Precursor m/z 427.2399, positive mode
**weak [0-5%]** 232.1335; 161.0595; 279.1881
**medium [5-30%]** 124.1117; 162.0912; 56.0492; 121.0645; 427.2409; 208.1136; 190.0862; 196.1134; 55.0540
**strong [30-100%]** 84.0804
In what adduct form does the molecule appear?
[M+H]+
What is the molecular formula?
C25H31FN2O3
What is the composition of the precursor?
C25H32FN2O3+
What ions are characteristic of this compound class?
84.0804 = tetrahydropyridinium (piperidine type)
Enter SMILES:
c1ccc(OC2CCN(C3CCN(C(=O)Cc4cccc(OC)c4)CC3)CC2)c(F)c1
Instrument:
Orbitrap ID-X
Which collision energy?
NCE 45%
